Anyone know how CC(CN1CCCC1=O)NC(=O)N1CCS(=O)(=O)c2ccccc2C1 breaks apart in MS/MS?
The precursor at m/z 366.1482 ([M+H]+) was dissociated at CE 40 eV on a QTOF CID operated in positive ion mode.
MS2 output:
Peak m/z  Intensity
-------------------
98.097    4
125.108   2
126.092   100
169.032   4
169.098   32
198.059   44
Ion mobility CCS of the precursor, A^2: 177.2
